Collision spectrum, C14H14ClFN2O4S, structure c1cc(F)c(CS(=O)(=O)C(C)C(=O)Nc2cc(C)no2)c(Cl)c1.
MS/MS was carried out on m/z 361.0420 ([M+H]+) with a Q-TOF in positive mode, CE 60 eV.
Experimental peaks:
80.0371 : 4 (C4H4N2+)
81.0450 : 8 (C4H5N2+)
82.0291 : 25 (C4H4NO+)
82.0530 : 4 (C4H6N2+)
84.0448 : 14 (C4H6NO+)
98.0481 : 53 (C4H6N2O+)
99.0558 : 15 (C4H7N2O+)
107.0299 : 15 (C7H4F+)
108.0377 : 8 (C7H5F+)
116.9909 : 5
143.0068 : 100
Collision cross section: 178.3
